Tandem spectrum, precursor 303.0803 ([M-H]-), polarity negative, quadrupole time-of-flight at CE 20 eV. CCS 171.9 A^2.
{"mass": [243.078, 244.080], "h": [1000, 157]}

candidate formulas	C15H16N2O3S (-1.9 ppm), C8H16N8OS2 (-4.2 ppm), C12H15ClF2N4O (-8.8 ppm), C16H14F2N2S (+9.9 ppm); 57 CHNOPSFCl formulas within 10 ppm
formula	C15H16N2O3S
fragments	243.078 C13H11N2O3-
name	3-[3-(5-methylfuran-2-yl)thiomorpholine-4-carbonyl]pyridin-2-ol
smiles	Cc1ccc(C2CSCCN2C(=O)c2cccnc2O)o1
